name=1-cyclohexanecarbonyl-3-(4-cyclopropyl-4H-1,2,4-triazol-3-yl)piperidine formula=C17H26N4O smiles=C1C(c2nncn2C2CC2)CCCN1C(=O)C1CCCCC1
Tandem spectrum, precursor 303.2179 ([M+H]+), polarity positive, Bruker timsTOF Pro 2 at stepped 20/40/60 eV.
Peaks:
5 to 30%	285.2073 151.0985 136.0871 124.0872 83.0856
over 30%	303.2183 193.1455 164.1189
Collision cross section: 174.7
